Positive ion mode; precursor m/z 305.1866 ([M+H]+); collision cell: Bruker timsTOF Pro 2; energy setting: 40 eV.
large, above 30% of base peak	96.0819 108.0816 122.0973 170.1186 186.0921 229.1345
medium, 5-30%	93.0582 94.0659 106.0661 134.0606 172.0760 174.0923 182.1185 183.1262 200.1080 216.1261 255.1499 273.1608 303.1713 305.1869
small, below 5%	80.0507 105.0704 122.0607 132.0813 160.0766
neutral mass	304.1787
formula	C17H24N2O3
smiles	C(O)(COC)CN1CCC(c2nc3cccc(C)c3o2)CC1
